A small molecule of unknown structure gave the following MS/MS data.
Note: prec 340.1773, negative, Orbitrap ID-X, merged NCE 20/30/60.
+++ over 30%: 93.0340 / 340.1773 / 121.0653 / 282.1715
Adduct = [M-H]-
Formula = C18H23N5O2
Smiles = CN(C)c1nc(N2CCCC2)ncc1NC(=O)COc1ccccc1
